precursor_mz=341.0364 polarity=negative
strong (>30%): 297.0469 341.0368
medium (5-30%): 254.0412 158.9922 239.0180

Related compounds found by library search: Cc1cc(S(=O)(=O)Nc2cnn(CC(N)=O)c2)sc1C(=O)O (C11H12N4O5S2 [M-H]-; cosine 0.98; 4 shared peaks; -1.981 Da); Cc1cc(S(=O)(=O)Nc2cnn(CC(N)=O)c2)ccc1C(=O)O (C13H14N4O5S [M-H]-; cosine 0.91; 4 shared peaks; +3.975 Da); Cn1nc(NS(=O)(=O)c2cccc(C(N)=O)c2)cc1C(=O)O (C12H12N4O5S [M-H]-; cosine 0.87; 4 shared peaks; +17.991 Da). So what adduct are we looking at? [M-H]-. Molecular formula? C12H11FN4O5S. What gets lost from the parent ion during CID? CO2 (carbon dioxide) to 297.0469. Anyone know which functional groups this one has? carboxylic acid, amide, sulfonamide, benzene ring, pyrazole, aryl fluoride. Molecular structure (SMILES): NC(=O)Cn1cc(NS(=O)(=O)c2cc(F)cc(C(=O)O)c2)cn1. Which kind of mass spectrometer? Bruker timsTOF Pro 2. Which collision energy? 20 eV. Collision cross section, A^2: 164.2.
